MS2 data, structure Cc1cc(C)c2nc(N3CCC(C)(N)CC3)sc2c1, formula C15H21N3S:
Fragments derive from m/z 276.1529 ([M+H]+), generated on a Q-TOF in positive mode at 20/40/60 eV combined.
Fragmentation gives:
dominant [>30%]:
191.064 259.127
intermediate [5-30%]:
148.022 163.045 164.053 276.153
minor [<5%]:
130.066 137.043 149.029 162.038
